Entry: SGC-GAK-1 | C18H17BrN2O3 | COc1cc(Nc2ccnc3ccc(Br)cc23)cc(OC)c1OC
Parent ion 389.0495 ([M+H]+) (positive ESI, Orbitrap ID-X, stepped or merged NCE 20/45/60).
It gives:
MZ: 132.0443 206.9678 221.1075 221.9910 247.9704 285.0026 299.0179 327.0128 328.0207 329.9994 331.0074 343.0075 355.0073 359.0025 373.0182 389.0492
int: 7 27 3 4 14 4 31 9 48 5 5 8 8 22 12 100
annotation: [C8H6NO+] [C9H6BrN+] - - - - [C15H12BrN2+] [C16H12BrN2O+] [C16H13BrN2O+] [C15H11BrN2O2+] [C15H12BrN2O2+] [C16H12BrN2O2+] [C17H12BrN2O2+] [C16H12BrN2O3+] [C17H14BrN2O3+] [C18H18BrN2O3+]
